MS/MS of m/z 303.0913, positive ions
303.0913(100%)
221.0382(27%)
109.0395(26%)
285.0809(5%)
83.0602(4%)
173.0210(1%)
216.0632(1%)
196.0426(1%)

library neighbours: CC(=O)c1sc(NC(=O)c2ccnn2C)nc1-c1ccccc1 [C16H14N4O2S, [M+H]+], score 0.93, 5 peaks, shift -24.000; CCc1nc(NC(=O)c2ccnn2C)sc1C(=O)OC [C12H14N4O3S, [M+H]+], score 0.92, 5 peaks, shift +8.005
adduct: [M+H]+
candidate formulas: C14H14N4O2S (+0.9 ppm), C11H21ClFO4P (-3.2 ppm), C9H9F3N8O (-3.7 ppm); 24 CHNOPSFCl formulas within 5 ppm
formula: C14H14N4O2S
fragments: 285.0809 C14H13N4OS+; 221.0382 C10H9N2O2S+; 109.0395 C5H5N2O+; 83.0602 C4H7N2+
neutral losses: H2O (water) to 285.0809
rdbe: 10
smiles: CCOc1ccc2nc(NC(=O)c3ccnn3C)sc2c1
instrument: Orbitrap ID-X
collision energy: NCE 20%
